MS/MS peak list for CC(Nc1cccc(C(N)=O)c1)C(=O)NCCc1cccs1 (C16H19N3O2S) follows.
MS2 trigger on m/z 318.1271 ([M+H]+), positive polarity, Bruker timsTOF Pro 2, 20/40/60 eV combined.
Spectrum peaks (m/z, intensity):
301.101|12% [C16H17N2O2S+] / 273.106|9% [C15H17N2OS+] / 256.079|7% [C15H14NOS+] / 216.085|4% / 191.082|16% [C10H11N2O2+] / 164.071|31% / 163.087|100% [C9H11N2O+] / 146.060|9% [C9H8NO+] / 128.053|7% [C6H10NS+] / 120.081|36% [C8H10N+] / 118.065|14% [C8H8N+] / 117.058|5% [C8H7N+] / 111.027|16% [C6H7S+] / 103.055|5% [C8H7+] / 94.065|2% [C6H8N+] / 93.057|3% [C6H7N+] / 92.050|2% [C6H6N+] / 91.054|6% / 77.039|7% [C6H5+]
CCS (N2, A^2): 176.9
